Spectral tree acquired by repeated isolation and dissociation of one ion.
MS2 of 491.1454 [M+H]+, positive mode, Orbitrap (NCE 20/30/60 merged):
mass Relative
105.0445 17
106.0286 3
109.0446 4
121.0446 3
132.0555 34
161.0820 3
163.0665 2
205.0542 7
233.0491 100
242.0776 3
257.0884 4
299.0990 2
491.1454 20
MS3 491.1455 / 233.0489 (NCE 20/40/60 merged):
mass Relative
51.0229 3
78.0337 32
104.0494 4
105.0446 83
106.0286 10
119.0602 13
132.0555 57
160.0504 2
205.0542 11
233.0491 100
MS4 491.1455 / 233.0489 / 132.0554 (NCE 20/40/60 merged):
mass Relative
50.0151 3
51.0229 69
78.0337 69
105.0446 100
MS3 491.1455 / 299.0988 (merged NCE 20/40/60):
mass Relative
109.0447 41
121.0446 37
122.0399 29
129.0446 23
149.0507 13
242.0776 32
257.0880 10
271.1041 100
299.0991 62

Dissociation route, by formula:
C25H21F2N6OS+, minus C15H12F2N2 gives C10H9N4OS+
C25H21F2N6OS+, minus C8H8N4S gives C17H13F2N2O+
1. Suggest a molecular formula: C25H20F2N6OS
2. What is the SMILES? c1cc(F)ccc1C1=NN(C(=O)CSc2nnc(-c3ccncc3)n2C)C(c2ccc(F)cc2)C1
